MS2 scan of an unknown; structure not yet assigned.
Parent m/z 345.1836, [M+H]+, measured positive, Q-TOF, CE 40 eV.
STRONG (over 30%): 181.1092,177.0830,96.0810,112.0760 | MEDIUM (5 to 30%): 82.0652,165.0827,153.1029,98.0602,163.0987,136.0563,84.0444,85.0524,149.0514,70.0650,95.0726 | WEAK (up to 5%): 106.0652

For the [M+H]+ case the neutral comes to 345.1836 - 1.0073 = 344.1763 Da.
Taking C17H21FN6O from the 52 candidates at 10 ppm (+0.7 ppm error, RDBE 10).
Key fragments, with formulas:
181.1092 C8H13N4O+, loss of C9H9FN2
177.0830 C10H10FN2+, loss of C7H12N4O
165.0827 C9H10FN2+, loss of C8H12N4O
112.0760 C6H10NO+, loss of C11H12FN5
98.0602 C5H8NO+, loss of C12H14FN5
96.0810 C6H10N+, loss of C11H12FN5O
82.0652 C5H8N+, loss of C12H14FN5O
Final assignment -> 1-[(1-ethyl-4-fluoro-1H-1,3-benzodiazol-2-yl)methyl]-3-[(1H-1,2,3-triazol-1-yl)methyl]pyrrolidin-3-ol, C17H21FN6O, c1(CN2CCC(O)(Cn3ccnn3)C2)nc2c(F)cccc2n1CC
